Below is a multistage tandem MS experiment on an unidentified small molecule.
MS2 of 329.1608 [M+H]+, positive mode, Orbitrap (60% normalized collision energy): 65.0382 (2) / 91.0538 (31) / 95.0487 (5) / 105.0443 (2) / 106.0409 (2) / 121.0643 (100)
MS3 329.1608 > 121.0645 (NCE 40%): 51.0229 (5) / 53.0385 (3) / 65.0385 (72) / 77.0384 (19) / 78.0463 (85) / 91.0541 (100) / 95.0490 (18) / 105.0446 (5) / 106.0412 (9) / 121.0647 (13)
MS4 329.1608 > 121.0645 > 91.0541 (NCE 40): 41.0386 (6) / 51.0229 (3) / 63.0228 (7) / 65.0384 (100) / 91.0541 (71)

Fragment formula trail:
C17H21N4O3+ -(C9H12N4O2)-> C8H9O+ -(CH2O)-> C7H7+
FORMULA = C17H20N4O3
SMILES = COc1cccc(CNC(=O)c2cc(N3CCOCC3)ncn2)c1
